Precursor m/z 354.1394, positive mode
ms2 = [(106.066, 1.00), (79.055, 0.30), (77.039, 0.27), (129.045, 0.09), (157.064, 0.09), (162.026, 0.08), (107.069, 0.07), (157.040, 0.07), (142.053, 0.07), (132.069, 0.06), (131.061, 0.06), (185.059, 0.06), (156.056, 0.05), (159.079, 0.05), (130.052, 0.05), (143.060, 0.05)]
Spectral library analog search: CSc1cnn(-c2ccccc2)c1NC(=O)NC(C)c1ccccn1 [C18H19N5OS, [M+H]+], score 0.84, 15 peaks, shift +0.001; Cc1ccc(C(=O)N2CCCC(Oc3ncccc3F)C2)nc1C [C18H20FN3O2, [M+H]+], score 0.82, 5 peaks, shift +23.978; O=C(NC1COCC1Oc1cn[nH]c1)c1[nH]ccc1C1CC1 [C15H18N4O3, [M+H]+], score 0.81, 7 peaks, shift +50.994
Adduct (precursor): [M+H]+
What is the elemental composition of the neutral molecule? C18H19N5OS
Assign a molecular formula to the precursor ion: C18H20N5OS+
Chemical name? 1-[(6-methylpyridin-2-yl)methyl]-3-[4-(methylsulfanyl)-1-phenyl-1H-pyrazol-5-yl]urea
Predicted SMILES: CSc1cnn(-c2ccccc2)c1NC(=O)NCc1cccc(C)n1
Instrument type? Bruker timsTOF Pro 2
Which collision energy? 60 eV
Collision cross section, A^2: 184.6
